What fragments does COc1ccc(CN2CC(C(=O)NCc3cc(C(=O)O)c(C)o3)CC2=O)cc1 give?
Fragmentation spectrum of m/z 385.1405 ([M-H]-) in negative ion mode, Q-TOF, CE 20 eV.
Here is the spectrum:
low (≤ 5 %): 190.099
mid (5–30 %): 98.023,230.083 [C13H12NO3-],247.105,279.104,340.147 [C19H20N2O4-],341.154 [C19H21N2O4-]
high (> 30 %): 110.060 [C6H8NO-],385.139 [C20H21N2O6-]
